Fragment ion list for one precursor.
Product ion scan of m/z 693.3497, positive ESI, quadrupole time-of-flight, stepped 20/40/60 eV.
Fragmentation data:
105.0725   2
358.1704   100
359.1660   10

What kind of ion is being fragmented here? [2M+Na]+. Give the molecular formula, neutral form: C18H23F2N3O. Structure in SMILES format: C(CNC(=O)C(c1ccccc1)C(C)CC)c1nccn1C(F)F.
